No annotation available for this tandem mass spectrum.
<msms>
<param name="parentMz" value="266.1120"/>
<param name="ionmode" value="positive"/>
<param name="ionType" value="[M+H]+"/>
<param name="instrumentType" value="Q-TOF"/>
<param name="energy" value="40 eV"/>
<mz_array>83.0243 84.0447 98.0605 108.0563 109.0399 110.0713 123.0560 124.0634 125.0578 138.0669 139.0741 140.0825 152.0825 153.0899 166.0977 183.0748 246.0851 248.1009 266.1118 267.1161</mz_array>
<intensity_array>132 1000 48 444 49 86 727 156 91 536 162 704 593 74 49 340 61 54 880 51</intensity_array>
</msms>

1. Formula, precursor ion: C10H15F3N3O2+
2. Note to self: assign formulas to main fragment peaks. 248.1009 C10H13F3N3O+, 166.0977 C8H12N3O+, 124.0634 C6H8N2O+, 110.0713 C5H8N3+, 109.0399 C5H5N2O+
3. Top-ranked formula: C10H14F3N3O2
4. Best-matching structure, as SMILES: COc1cc(C)nc(NCCC(O)C(F)(F)F)n1
